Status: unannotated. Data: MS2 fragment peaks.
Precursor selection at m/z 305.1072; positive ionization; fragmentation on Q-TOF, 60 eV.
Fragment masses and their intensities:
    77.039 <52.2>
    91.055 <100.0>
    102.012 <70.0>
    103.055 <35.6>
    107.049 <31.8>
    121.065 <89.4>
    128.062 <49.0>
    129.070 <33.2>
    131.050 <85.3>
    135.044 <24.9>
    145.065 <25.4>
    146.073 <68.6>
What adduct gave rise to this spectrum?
[M+H]+
Which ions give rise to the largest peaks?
131.050 C9H7O+; 121.065 C8H9O+; 102.012 C2H4N3S+; 91.055 C7H7+; 77.039 C6H5+
Any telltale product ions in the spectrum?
91.055 = benzyl/tropylium, 77.039 = phenyl
Molecular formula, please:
C14H16N4O2S
Contained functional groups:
methoxy; urea; benzene ring; pyrrolidine
Structure, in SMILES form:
COc1cccc(C2CCCN2C(=O)Nc2nncs2)c1
